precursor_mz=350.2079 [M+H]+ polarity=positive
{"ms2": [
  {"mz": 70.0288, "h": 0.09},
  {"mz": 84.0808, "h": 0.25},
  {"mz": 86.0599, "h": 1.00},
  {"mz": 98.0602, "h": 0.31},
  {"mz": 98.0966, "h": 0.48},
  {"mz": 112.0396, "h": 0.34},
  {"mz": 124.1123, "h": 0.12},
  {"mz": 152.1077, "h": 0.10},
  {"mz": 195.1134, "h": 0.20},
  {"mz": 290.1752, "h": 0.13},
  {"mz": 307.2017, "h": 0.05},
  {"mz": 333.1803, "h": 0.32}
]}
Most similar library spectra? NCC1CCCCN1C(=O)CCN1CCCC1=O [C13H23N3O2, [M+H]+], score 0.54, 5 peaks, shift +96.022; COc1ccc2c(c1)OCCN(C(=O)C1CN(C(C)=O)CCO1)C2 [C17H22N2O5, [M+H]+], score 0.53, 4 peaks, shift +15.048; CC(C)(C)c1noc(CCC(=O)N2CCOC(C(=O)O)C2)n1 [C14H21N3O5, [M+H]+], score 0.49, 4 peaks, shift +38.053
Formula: C18H27N3O4
Report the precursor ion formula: C18H28N3O4+
Write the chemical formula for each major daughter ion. 333.1803 C18H25N2O4+; 290.1752 C17H24NO3+; 195.1134 C10H15N2O2+; 112.0396 C5H6NO2+; 98.0966 C6H12N+; 98.0602 C5H8NO+; 86.0599 C4H8NO+; 84.0808 C5H10N+
Substructure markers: 84.0808 = tetrahydropyridinium (piperidine type)
What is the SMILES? CCOc1ccccc1OC1CCN(CCCC(=O)NC(N)=O)CC1
Instrument: Bruker timsTOF Pro 2
Which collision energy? 40 eV
CCS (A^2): 188.0
